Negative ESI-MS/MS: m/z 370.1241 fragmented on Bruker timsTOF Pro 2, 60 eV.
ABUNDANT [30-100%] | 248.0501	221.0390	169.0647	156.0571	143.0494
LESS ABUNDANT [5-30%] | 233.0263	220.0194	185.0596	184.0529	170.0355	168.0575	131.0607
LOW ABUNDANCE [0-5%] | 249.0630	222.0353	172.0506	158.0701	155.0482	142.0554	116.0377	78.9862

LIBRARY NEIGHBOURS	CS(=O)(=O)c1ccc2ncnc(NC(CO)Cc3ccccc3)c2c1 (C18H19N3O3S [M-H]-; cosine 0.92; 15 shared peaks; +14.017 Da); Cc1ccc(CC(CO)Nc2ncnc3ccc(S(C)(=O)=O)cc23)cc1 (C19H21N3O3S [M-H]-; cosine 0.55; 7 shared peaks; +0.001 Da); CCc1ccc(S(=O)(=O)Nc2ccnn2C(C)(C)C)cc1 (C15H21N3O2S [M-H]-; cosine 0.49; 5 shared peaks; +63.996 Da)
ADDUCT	[M-H]-
NEUTRAL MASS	371.1304
FORMULA	C19H21N3O3S
SMILES	Cc1ccccc1CC(CO)Nc1ncnc2ccc(S(C)(=O)=O)cc12
